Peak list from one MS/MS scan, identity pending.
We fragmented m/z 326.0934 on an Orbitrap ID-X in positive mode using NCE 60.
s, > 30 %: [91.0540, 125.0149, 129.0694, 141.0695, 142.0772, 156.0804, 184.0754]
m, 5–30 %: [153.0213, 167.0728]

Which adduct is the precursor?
[M+H]+
Molecular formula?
C19H16ClNO2
Predicted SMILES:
O(CC(=O)Nc1cccc2ccccc12)c1ccc(Cl)c(C)c1
